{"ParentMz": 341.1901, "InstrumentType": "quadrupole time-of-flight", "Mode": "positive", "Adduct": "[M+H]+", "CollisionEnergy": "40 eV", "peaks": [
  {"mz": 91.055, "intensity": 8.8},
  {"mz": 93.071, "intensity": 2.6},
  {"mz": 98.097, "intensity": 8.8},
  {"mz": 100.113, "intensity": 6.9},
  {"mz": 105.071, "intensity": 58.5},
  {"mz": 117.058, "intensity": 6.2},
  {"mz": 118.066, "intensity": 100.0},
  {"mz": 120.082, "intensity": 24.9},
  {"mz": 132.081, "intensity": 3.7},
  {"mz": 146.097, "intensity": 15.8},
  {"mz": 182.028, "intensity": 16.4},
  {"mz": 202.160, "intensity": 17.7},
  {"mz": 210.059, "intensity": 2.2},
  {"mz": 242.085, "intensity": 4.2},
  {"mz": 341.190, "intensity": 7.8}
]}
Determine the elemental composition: C17H28N2O3S. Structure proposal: COCCS(=O)(=O)NCc1ccccc1CN1CCCCCC1.
